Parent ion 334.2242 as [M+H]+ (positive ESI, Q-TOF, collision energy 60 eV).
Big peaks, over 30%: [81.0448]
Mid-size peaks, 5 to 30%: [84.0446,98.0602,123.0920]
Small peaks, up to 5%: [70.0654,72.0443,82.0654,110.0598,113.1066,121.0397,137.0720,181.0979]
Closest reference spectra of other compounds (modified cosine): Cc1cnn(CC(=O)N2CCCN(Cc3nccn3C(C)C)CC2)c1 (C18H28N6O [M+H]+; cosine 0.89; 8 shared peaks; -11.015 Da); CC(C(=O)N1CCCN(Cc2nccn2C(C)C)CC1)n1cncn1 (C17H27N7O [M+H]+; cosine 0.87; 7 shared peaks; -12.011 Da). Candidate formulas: C17H27N5O2 (+1.3 ppm), C15H32N3O3P (-3.6 ppm), C12H28ClN9 (+3.9 ppm), C12H27F4N5O (+5.3 ppm), C15H26F3N5 (+8.7 ppm); 12 CHNOPSFCl formulas within 10 ppm. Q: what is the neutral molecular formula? C17H27N5O2. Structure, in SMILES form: C1CN(C(=O)C2CCC(=O)N2)CCCN1Cc1nccn1C(C)C.
